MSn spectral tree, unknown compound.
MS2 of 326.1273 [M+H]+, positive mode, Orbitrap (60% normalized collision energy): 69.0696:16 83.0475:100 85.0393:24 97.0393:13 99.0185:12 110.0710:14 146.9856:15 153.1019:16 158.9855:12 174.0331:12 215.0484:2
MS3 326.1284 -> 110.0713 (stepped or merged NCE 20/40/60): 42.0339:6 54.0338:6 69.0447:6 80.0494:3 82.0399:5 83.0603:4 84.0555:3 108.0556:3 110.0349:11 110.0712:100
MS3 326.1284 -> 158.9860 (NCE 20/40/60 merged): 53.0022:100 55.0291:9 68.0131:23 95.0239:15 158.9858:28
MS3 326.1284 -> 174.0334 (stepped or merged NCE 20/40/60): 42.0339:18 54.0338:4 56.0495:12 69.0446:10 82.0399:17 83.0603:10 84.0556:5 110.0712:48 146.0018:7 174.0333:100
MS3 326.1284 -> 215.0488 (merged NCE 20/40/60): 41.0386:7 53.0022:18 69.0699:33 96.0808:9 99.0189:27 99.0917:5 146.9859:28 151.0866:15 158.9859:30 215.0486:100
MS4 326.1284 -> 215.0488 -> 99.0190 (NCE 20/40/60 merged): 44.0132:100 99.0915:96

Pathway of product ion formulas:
C13H20N5O3S+ -(C8H12N2O3S)-> C5H8N3+
C13H20N5O3S+ -(C9H17N3)-> C4H3N2O3S+
C13H20N5O3S+ -(C8H12N2O)-> C5H8N3O2S+
C13H20N5O3S+ -(C5H9N3)-> C8H11N2O3S+
Q: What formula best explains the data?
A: C13H19N5O3S
Q: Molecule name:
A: N-(1-ethyl-1H-pyrazol-5-yl)-6,6-dimethyl-5H,6H,7H-pyrazolo[3,2-b][1,3]oxazine-3-sulfonamide
Q: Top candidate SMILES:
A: CCn1nccc1NS(=O)(=O)c1cnn2c1OCC(C)(C)C2
